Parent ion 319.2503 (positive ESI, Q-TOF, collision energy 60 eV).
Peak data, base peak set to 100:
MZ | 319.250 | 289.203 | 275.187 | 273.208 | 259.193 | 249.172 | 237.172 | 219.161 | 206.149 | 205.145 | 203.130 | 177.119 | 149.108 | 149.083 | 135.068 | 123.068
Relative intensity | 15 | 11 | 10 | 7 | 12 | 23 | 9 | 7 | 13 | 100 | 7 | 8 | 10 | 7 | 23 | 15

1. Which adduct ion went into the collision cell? [M+H]+
2. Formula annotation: C18H30N4O
3. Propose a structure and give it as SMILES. CCCC1(O)CCN(c2cc(N3CCCC(C)C3)ncn2)CC1
